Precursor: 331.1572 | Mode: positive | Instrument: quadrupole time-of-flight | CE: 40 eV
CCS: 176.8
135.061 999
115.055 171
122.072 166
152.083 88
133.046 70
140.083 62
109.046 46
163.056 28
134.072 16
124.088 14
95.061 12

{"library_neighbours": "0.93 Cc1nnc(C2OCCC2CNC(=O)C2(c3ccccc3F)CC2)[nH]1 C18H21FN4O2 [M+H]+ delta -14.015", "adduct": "[M+H]+", "formula": "C17H19FN4O2", "fragments": "135.061 C9H8F+; 133.046 C9H6F+; 109.046 C7H6F+", "diagnostic_ions": "109.046 = fluorobenzyl", "smiles": "O=C(NCC1CCOC1c1ncn[nH]1)C1(c2ccccc2F)CC1"}
